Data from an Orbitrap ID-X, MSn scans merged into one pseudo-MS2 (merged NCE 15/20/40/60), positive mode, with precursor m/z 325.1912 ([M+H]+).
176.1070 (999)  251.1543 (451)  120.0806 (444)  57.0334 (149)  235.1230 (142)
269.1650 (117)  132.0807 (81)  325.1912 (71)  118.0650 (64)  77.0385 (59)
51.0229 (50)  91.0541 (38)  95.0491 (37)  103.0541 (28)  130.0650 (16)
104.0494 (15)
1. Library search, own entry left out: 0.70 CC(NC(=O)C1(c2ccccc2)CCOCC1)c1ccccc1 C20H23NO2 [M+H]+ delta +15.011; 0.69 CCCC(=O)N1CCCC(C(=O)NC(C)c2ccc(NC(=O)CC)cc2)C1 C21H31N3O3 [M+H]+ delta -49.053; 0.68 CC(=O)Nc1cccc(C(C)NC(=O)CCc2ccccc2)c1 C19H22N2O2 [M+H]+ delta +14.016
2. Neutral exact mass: 324.1838
3. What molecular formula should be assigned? C20H24N2O2
4. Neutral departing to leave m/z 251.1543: C3H6O2
5. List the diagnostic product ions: 77.0385 = phenyl
6. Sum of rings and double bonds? 10
7. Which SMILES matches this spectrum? c1cccc(N(CCN(C(=O)CC)c2ccccc2)C(=O)CC)c1
